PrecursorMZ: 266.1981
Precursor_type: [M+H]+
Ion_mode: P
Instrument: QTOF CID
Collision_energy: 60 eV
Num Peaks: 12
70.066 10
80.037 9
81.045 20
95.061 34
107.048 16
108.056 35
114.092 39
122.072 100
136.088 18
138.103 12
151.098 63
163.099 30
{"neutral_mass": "265.1903", "precursor_ion": "C13H24N5O+", "fragments": "151.098 C7H11N4+; 122.072 C6H8N3+; 114.092 C6H12NO+; 108.056 C5H6N3+; 95.061 C5H7N2+", "formula": "C13H23N5O", "rdbe": "5", "groups": "tertiary amine, morpholine, pyrimidine", "smiles": "CN(C)c1nccc(N(C)CCN2CCOCC2)n1"}
